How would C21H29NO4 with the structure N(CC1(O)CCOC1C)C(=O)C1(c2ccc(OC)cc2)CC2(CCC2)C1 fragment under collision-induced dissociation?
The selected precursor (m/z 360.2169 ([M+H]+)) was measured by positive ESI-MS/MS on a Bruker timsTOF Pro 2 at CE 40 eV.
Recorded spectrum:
STRONG: 121.065,159.081,173.096,201.128
MEDIUM: 91.055,93.070,97.065,129.070,133.065,135.081,144.057,145.065,146.072,147.081,158.073,172.088
